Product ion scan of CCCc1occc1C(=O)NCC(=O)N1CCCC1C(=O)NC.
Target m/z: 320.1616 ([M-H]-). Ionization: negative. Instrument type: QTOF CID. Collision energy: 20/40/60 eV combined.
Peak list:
320.162	100	C16H22N3O4-
192.067	88	C10H10NO3-
127.087	46	C6H11N2O-
223.109	24	C11H15N2O3-
153.067	24	C7H9N2O2-
263.140	23	C14H19N2O3-
152.071	23	C8H10NO2-
166.087	22	C9H12NO2-
109.066	9	C7H9O-
110.061	6	C6H8NO-
99.056	5	C4H7N2O-
289.119	5	C15H17N2O4-
125.072	5	C6H9N2O-
148.076	4	C9H10NO-
164.071	4	C9H10NO2-
137.048	4	C7H7NO2-
114.055	3
